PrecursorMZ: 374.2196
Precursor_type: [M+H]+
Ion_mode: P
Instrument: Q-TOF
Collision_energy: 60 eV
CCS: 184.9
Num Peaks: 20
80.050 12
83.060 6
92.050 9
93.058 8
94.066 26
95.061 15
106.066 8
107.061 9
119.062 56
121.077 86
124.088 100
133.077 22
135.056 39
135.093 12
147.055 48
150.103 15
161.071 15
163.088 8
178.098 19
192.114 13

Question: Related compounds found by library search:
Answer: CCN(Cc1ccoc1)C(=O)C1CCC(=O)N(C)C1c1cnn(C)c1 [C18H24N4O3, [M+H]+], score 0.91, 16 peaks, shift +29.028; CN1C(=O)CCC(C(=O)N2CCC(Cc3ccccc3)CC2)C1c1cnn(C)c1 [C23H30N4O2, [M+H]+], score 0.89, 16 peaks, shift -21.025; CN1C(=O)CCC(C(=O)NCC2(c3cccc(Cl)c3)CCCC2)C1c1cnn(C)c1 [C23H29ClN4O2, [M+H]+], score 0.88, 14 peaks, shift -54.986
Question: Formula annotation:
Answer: C19H27N5O3
Question: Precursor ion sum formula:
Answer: C19H28N5O3+
Question: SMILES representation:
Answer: Cc1noc(C)c1CC(C)NC(=O)C1CCC(=O)N(C)C1c1cnn(C)c1
